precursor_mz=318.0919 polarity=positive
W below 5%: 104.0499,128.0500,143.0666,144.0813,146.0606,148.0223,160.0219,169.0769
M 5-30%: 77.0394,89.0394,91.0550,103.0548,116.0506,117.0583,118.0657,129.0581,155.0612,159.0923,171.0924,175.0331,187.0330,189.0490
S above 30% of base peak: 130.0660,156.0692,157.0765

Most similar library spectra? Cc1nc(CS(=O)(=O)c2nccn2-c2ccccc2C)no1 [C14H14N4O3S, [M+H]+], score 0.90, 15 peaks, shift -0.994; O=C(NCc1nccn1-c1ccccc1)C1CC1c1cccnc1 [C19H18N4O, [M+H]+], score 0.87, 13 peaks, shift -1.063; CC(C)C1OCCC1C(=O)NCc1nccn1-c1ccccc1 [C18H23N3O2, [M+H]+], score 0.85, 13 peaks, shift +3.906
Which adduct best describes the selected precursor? [M+H]+
Candidate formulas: C15H15N3O3S (+3.8 ppm), C11H15N3O8 (-4.1 ppm), C8H18ClFN5O3P (+8.3 ppm); 62 CHNOPSFCl formulas within 10 ppm
Chemical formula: C15H15N3O3S
Give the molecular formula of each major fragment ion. 157.0765 C10H9N2+; 91.0550 C7H7+; 77.0394 C6H5+
Common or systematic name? 5-methyl-3-({[1-(2-methylphenyl)-1H-imidazol-2-yl]sulfonyl}methyl)-1,2-oxazole
Best-matching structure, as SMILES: Cc1cc(CS(=O)(=O)c2nccn2-c2ccccc2C)no1
MS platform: Bruker timsTOF Pro 2
CE: 60 eV
CCS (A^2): 165.3
